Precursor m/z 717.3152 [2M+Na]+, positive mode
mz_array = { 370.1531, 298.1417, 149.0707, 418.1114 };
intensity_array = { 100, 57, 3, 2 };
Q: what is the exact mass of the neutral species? 347.1634. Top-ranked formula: C21H21N3O2. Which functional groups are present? amide; nitrile; benzene ring; piperidine. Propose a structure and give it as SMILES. Cc1ccccc1C(=O)N1CCC(C(=O)Nc2cccc(C#N)c2)CC1. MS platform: Bruker timsTOF Pro 2. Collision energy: stepped 20/40/60 eV. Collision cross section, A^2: 255.6.
